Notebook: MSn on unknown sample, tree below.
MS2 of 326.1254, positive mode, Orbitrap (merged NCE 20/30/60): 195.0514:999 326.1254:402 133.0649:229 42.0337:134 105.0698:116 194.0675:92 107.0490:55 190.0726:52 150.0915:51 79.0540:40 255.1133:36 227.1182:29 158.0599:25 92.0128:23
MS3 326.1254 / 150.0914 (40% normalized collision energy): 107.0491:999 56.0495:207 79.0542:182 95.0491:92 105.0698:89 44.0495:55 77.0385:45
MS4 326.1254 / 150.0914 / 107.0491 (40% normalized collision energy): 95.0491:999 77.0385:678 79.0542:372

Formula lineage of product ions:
C16H16N5O3+, minus C7H4N4O2 gives C9H12NO+, minus C2H5N gives C7H7O+
{"adduct": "[M+H]+", "formula": "C16H15N5O3", "smiles": "Cn1cnc2c(C(=O)N3CC(Oc4ccccc4)C3)[nH]nc2c1=O"}
